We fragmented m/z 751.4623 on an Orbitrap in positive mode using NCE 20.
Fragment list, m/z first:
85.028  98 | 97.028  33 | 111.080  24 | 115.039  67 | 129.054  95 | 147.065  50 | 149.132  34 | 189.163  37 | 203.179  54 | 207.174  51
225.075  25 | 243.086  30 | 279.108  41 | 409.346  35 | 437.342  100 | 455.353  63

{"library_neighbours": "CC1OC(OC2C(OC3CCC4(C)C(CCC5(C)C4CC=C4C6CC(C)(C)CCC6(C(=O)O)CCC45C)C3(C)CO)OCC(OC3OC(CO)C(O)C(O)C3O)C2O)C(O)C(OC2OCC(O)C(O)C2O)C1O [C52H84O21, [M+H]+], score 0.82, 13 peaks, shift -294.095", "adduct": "[M+H]+", "neutral_mass": "750.4554", "formula": "C41H66O12", "class": "Triterpenoids", "np_class": "Terpenoids; Triterpenoids", "groups": "carboxylic acid; alcohol; glycoside", "smiles": "C1CC(OC2OCC(O)C(O)C2OC2OC(C)C(O)C(O)C2O)C(C)(CO)C2CCC3(C)C(CC=C4C5CC(C)(C)CCC5(C(=O)O)CCC43C)C12C", "name": "alpha-Hederin", "reported_from": "Hedera helix, Kalopanax septemlobus and others"}
